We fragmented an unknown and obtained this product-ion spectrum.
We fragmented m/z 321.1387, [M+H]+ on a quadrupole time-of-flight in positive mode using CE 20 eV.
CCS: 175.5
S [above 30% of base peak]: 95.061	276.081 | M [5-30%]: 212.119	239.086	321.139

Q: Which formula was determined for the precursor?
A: C15H21N4O2S+
Q: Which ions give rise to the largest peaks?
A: 276.081 C13H14N3O2S+; 239.086 C11H15N2O2S+; 212.119 C13H14N3+; 95.061 C5H7N2+
Q: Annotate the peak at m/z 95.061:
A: C5H7N2+
Q: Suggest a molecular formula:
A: C15H20N4O2S
Q: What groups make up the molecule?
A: aniline nitrogen; sulfonamide; benzene ring; imidazole
Q: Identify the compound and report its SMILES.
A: CN(C)S(=O)(=O)c1ccc2c(c1)N(Cc1nccn1C)CC2
